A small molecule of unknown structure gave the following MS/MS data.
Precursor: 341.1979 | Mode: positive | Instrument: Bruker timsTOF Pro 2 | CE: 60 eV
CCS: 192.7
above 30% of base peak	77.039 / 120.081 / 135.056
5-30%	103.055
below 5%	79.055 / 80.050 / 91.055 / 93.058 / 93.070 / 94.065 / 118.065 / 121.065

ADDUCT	[M+H]+
FORMULA	C19H24N4O2
GROUPS	amide; tertiary amine; benzene ring; morpholine; pyrazole
SMILES	O=C(Nc1ccc(CCN2CCOCC2)cc1)c1cc(C2CC2)[nH]n1
